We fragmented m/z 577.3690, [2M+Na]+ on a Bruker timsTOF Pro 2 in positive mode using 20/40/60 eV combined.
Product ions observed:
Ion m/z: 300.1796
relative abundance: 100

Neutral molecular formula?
C14H23N5O
Assigned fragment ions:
300.1796 C14H23N5NaO+
